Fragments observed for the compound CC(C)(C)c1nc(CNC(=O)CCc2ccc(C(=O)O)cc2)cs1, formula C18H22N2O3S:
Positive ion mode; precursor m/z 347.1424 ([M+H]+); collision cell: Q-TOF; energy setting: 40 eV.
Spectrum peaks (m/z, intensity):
tall [over 30%]:
154.069 [C8H12NS+] / 98.006 [C4H4NS+]
medium [5 to 30%]:
149.060 [C9H9O2+] / 131.050 [C9H7O+]
short [up to 5%]:
112.022 / 105.070 [C8H9+] / 135.044 [C8H7O2+]
Collision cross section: 175.0
